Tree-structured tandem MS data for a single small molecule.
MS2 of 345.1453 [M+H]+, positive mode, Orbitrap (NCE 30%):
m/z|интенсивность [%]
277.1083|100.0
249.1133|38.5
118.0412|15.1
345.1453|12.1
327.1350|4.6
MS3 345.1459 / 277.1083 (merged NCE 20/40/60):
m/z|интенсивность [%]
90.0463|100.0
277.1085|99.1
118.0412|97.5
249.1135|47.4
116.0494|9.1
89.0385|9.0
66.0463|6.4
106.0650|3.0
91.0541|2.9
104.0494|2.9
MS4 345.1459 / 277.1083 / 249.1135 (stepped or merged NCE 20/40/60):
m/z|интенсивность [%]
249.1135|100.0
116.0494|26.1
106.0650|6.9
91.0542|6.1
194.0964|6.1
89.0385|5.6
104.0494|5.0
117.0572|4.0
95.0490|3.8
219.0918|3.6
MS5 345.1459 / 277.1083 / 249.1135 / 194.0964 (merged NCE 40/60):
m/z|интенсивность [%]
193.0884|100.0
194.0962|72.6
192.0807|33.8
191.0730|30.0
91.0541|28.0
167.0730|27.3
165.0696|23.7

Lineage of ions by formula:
C19H17N6O+, minus C3H4N2 gives C16H13N4O+, minus CO gives C15H13N4+, minus CHN3 gives C14H12N+
1. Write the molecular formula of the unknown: C19H16N6O
2. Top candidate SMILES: c1cnccc1-c1cc(NC(=O)c2ccc(Cn3cccn3)cc2)n[nH]1
3. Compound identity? 4-[(1H-pyrazol-1-yl)methyl]-N-[3-(pyridin-4-yl)-1H-pyrazol-5-yl]benzamide
